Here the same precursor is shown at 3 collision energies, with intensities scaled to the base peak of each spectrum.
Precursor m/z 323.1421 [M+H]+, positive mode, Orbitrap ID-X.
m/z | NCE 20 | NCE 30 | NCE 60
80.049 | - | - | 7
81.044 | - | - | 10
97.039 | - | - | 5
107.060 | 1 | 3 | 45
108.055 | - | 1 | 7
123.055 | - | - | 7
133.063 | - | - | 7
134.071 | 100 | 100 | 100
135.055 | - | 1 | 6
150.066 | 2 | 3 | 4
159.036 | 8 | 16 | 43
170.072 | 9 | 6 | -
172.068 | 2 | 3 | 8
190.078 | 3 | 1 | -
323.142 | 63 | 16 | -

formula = C14H16F2N6O
smiles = CN(C(=O)c1cn(C)nc1C(F)F)C1CN(c2cnccn2)C1
